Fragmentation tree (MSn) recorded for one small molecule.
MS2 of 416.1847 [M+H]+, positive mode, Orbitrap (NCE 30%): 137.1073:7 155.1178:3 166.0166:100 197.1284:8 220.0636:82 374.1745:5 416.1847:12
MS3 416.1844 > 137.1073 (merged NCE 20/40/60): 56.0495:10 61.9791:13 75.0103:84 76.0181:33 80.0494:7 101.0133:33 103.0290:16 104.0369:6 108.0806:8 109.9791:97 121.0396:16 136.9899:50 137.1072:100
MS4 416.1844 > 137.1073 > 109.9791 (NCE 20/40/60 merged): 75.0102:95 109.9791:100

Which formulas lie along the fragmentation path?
C21H27ClN5O2+ -(C13H14ClN3O2)-> C8H13N2+
FORMULA: C21H26ClN5O2
SMILES: CC(=O)N1CCN(CC#CCOC2CCN(c3ncc(C#N)cc3Cl)CC2)CC1
